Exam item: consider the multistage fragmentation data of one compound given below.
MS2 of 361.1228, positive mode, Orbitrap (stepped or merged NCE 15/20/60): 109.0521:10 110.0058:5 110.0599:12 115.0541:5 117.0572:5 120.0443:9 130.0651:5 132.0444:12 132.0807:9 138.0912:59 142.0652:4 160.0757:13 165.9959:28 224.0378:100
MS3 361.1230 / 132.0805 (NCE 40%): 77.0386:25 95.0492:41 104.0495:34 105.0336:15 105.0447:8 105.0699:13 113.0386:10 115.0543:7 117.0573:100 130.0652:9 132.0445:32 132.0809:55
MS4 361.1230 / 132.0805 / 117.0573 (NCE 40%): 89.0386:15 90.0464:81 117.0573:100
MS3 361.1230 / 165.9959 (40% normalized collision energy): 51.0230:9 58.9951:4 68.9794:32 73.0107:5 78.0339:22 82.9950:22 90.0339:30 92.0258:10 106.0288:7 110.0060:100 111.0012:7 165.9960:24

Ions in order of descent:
C18H21N2O4S+, minus C11H17NO2 gives C7H4NO2S+
Ion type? [M+H]+. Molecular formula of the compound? C18H20N2O4S. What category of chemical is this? Anilides. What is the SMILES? CCOc1ccccc1NC(=O)c1ccccc1NS(=O)(=O)C1CC1.
